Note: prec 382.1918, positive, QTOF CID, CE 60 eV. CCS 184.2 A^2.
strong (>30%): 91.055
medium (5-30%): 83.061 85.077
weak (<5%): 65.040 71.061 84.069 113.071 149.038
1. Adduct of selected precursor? [M+H]+
2. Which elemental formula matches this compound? C17H27N5O3S
3. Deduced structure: CNS(=O)(=O)N1CCN(C(=O)N2CCN(Cc3ccccc3)CC2)CC1
4. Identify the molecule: 4-(4-benzylpiperazine-1-carbonyl)-N-methylpiperazine-1-sulfonamide
